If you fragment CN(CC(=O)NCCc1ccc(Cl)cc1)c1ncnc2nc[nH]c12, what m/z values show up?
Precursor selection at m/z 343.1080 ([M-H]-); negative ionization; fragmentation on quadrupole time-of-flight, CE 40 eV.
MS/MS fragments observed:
+++ [30-100%]:
160.063, 162.078, 173.034
++ [5-30%]:
117.020, 118.028, 132.044, 145.039, 146.047, 147.055, 148.062, 188.057, 205.084, 343.107
+ [0-5%]:
133.039, 133.052, 144.031
